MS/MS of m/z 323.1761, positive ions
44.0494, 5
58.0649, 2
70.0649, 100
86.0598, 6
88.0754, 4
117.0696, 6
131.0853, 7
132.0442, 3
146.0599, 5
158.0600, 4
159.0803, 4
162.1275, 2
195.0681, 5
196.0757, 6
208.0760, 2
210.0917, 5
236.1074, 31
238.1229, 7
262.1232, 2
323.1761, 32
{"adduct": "[M+H]+", "candidate_formulas": "C17H23FN2O3 (-1.4 ppm), C20H22N2O2 (+2.2 ppm), C14H24F2N2O4 (-4.9 ppm); 16 CHNOPSFCl formulas within 5 ppm", "formula": "C20H22N2O2", "fragments": "238.1229 C16H16NO+; 236.1074 C16H14NO+; 196.0757 C13H10NO+; 195.0681 C13H9NO+; 131.0853 C10H11+; 117.0696 C9H9+; 70.0649 C4H8N+; 44.0494 C2H6N+", "diagnostic_ions": "70.0649 = pyrrolinium (proline/pyrrolidine immonium)", "class": "Gelsemium alkaloids", "np_class": "Alkaloids / Tryptophan alkaloids", "groups": "lactam, tertiary amine, benzene ring, piperidine, pyrrolidine", "smiles": "C=CC12CN(C)C3C4COC(CC41)C1(C(=O)Nc4ccccc41)C32", "name": "Gelsemine", "instrument": "Orbitrap ID-X", "collision_energy": "NCE 45"}
